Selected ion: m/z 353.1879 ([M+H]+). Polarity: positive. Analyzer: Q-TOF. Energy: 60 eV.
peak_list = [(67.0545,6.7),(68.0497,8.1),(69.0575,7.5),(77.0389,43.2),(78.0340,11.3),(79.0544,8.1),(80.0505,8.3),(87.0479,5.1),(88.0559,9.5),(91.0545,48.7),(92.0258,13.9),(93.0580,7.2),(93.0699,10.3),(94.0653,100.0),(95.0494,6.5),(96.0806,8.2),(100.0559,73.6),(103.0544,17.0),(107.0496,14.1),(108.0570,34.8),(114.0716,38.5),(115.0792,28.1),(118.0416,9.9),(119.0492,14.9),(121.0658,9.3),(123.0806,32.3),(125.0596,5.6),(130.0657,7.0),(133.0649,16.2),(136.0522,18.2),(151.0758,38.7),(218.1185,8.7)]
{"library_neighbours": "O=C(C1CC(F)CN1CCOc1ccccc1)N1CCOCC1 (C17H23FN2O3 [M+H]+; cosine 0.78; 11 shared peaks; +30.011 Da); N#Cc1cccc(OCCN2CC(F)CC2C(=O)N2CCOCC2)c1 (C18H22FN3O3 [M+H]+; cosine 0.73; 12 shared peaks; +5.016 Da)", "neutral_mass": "352.1798", "formula": "C18H25FN2O4", "smiles": "COc1cccc(OCCN2CC(F)CC2C(=O)N2CCOCC2)c1"}
